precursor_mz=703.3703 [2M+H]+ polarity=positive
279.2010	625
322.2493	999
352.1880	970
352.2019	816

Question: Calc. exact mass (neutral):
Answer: 351.1808
Question: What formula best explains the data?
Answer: C18H21N7O
Question: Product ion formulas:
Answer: 352.1880 C18H22N7O+
Question: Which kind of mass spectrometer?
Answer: Bruker timsTOF Pro 2
Question: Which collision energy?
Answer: 40 eV
Question: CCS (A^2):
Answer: 246.3
